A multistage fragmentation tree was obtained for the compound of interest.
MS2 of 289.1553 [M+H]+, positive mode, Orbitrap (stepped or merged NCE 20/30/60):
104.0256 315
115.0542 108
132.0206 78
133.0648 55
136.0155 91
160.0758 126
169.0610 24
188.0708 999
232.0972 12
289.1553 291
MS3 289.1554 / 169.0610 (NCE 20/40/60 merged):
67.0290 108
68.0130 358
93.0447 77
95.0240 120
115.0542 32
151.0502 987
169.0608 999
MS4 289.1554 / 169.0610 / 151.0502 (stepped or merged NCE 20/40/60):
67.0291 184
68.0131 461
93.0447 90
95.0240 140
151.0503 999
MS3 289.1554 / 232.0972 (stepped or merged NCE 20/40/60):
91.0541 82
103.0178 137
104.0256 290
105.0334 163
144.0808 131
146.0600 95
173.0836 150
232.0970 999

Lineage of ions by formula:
C16H21N2O3+, minus C3H7N gives C13H14NO3+
Formula	C16H20N2O3
Smiles	COC1CCN(C(=O)c2ccc(C(=O)NC3CC3)cc2)C1
